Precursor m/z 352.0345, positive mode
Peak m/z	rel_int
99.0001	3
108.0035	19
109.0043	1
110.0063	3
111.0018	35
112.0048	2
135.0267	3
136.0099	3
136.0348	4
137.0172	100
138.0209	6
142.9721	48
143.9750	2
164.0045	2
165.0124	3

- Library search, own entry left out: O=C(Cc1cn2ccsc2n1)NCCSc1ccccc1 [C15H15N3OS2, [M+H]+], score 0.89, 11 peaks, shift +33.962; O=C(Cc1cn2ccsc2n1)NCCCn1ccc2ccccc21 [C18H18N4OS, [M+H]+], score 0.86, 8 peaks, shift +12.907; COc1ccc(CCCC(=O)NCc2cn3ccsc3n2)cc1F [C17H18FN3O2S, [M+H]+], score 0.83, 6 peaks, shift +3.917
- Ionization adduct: [M+H]+
- What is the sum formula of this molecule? C15H14ClN3OS2
- Please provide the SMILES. O=C(Cc1cn2ccsc2n1)NCCSc1ccc(Cl)cc1
- Which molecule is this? N-{2-[(4-chlorophenyl)sulfanyl]ethyl}-2-{imidazo[2,1-b][1,3]thiazol-6-yl}acetamide
- Instrument: Bruker timsTOF Pro 2
- Collision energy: 60 eV
- CCS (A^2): 171.3
